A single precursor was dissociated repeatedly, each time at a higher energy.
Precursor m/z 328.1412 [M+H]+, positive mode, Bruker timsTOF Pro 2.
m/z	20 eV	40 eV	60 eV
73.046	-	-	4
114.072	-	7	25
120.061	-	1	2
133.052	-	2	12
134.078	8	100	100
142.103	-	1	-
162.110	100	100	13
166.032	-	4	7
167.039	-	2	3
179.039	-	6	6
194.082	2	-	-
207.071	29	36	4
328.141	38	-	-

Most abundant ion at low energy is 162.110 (C8H14F2N+); at high energy it is 134.078 (C6H10F2N+).
1. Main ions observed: 207.071 C9H11N4S+; 162.110 C8H14F2N+; 134.078 C6H10F2N+; 133.052 C6H5N4+; 114.072 C6H9FN+
2. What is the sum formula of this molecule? C14H19F2N5S
3. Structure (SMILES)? C1CN(CCCSc2ncnc3c2cnn3C)CCC1(F)F
4. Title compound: 4,4-difluoro-1-[3-({1-methyl-1H-pyrazolo[3,4-d]pyrimidin-4-yl}sulfanyl)propyl]piperidine
